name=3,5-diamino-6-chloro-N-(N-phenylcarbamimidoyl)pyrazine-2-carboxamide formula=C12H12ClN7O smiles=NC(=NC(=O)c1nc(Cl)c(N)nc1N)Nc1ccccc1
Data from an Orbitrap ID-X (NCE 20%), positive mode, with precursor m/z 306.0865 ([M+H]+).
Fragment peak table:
<peaks>
306.0870 = 63%
289.0605 = 7%
189.0175 = 80%
188.0335 = 8%
171.0071 = 25%
162.0663 = 4%
136.0869 = 100%
94.0650 = 4%
</peaks>
